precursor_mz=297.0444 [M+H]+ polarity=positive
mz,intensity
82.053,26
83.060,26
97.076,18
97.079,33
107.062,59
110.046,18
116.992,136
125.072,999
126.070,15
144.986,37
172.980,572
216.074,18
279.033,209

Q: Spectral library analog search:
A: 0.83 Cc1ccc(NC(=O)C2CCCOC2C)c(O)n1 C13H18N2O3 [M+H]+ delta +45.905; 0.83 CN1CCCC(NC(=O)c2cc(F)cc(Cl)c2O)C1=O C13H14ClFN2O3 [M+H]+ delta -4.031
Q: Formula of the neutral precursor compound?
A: C13H10ClFN2O3
Q: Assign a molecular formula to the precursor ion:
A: C13H11ClFN2O3+
Q: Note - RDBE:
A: 9
Q: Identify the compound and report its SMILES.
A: Cn1cccc(NC(=O)c2cc(F)cc(Cl)c2O)c1=O
Q: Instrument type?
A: Bruker timsTOF Pro 2
Q: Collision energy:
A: 40 eV
Q: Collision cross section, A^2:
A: 158.3
